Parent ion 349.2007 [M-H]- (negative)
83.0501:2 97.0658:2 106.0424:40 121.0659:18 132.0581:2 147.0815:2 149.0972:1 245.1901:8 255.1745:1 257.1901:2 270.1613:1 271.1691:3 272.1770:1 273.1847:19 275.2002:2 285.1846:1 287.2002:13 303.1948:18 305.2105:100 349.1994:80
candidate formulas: C14H31N4O4P (-0.9 ppm), C20H30O5 (-3.8 ppm), C16H26F4N4 (-3.9 ppm); 12 CHNOPSFCl formulas within 5 ppm
formula: C20H30O5
neutral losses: CO2 (carbon dioxide) to 305.2105, CH2O2 (formic acid (or H2O + CO)) to 303.1948
rdbe: 6
class: Organoheterocyclic compounds / Naphthofurans
smiles: CC1C2=CC(=O)OC2(O)CC2C1C(O)CC1C(C)(CO)CCCC21C
instrument: Orbitrap ID-X, MSn scans merged into one pseudo-MS2
collision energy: stepped or merged NCE 20/40/45/60
